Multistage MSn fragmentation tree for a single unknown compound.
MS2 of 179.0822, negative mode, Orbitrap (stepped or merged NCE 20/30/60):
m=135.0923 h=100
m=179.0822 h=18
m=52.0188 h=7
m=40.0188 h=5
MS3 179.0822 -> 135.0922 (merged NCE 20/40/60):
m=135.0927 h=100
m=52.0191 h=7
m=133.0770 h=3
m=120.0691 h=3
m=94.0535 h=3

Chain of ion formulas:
C9H11N2O2- -(CO2)-> C8H11N2-
Question: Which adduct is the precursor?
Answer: [M-H]-
Question: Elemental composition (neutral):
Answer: C9H12N2O2
Question: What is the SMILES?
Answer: O=C(O)c1n[nH]c2c1CCCCC2
